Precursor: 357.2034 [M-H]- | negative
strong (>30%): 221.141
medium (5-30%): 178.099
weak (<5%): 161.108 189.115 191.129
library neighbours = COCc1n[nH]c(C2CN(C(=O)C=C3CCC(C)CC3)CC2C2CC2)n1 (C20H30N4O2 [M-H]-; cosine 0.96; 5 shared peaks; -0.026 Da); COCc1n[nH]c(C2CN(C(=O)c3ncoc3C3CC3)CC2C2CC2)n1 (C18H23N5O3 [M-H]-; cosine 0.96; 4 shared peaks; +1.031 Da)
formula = C18H26N6O2
fragments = 221.141 C11H17N4O-, 189.115 C10H13N4-, 178.099 C9H12N3O-
smiles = CCn1cc(CC(=O)N2CC(c3nc(COC)n[nH]3)C(C3CC3)C2)cn1
instrument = Bruker timsTOF Pro 2
collision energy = 40 eV
ccs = 198.8
